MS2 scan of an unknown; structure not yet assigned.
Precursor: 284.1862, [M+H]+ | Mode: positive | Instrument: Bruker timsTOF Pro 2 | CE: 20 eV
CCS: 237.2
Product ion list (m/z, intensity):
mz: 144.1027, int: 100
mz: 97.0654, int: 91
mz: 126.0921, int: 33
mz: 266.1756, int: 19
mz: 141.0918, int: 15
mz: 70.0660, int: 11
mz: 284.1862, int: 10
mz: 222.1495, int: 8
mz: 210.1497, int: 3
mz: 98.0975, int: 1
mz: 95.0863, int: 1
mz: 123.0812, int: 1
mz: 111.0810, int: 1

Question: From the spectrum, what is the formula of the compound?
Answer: C15H25NO4
Question: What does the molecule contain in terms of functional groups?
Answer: carboxylic acid, amide
Question: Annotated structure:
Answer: N(CC(C)C(=O)O)(C(=O)C1C(C)OC(C)C1C)C1CC1
